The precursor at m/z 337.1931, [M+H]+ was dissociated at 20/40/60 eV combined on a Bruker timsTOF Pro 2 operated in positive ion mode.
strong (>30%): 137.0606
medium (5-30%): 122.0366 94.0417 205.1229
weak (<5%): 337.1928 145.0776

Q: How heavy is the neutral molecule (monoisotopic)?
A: 336.1849
Q: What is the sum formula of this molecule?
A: C18H25FN2O3
Q: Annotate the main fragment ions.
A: 122.0366 C7H6O2+, 94.0417 C6H6O+
Q: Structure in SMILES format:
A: O(c1ccc(CNC(=O)C2(F)CCNC2)cc1OC)C1CCCC1
